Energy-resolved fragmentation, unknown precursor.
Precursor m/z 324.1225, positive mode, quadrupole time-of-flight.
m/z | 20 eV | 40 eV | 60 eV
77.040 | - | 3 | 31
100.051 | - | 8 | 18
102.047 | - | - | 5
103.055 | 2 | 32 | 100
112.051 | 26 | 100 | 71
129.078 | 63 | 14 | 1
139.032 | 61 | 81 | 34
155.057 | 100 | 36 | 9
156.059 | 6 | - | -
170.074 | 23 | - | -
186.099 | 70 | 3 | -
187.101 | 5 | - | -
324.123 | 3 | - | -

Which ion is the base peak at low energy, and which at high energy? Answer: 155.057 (C5H7N4O2+) and 103.055 (C8H7+), respectively.
1. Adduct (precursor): [M+H]+
2. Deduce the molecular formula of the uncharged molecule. C14H18ClN5O2
3. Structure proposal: CC(c1cccc(Cl)c1)N(C)C(=O)NCc1n[nH]c(=O)n1C
